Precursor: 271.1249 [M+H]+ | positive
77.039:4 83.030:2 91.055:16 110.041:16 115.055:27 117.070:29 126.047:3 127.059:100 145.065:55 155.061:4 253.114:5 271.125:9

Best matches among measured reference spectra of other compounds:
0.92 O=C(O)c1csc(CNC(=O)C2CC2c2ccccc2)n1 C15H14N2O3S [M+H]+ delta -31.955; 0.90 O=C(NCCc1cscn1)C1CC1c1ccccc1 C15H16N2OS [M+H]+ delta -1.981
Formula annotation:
C16H15FN2O
Major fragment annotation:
145.065 C10H9O+; 117.070 C9H9+; 110.041 C6H5FN+
2D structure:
C1(c2ccccc2)CC1C(=O)NCc1ncccc1F
Instrument:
Bruker timsTOF Pro 2
Energy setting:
stepped 20/40/60 eV
Collision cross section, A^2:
167.4
